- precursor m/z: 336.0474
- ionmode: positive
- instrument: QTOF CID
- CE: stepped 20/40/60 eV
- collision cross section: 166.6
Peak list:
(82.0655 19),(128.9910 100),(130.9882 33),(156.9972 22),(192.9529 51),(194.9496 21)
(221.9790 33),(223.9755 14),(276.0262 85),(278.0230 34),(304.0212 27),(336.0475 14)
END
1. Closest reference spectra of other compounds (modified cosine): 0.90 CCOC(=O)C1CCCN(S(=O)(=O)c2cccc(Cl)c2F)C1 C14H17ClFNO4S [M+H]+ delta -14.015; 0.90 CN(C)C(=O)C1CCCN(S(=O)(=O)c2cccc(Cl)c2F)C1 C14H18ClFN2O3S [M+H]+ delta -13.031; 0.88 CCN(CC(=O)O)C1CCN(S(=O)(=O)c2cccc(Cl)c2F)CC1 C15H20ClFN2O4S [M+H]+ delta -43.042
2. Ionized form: [M+H]+
3. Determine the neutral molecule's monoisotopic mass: 335.0394
4. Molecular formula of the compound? C13H15ClFNO4S
5. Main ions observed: 304.0212 C12H12ClFNO3S+, 276.0262 C11H12ClFNO2S+, 221.9790 C7H6ClFNO2S+, 192.9529 C6H3ClFO2S+, 128.9910 C6H3ClF+, 82.0655 C5H8N+
6. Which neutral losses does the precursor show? CH4O (methanol) to 304.0212
7. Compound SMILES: COC(=O)C1CCN(S(=O)(=O)c2ccc(F)c(Cl)c2)CC1
